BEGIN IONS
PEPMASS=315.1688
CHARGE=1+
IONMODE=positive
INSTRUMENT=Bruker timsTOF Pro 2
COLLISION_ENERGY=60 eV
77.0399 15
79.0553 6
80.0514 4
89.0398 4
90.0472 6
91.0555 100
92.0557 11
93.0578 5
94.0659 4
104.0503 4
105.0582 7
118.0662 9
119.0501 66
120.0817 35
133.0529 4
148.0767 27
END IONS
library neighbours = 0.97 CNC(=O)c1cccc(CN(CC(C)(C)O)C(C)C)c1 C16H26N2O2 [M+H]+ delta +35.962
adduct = [M+H]+
formula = C16H21F3N2O
fragments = 148.0767 C9H10NO+, 133.0529 C8H7NO+, 119.0501 C8H7O+
groups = amide, secondary amine, benzene ring, trifluoromethyl
name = N-methyl-3-({[3-(trifluoromethyl)cyclohexyl]amino}methyl)benzamide
smiles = CNC(=O)c1cccc(CNC2CCCC(C(F)(F)F)C2)c1
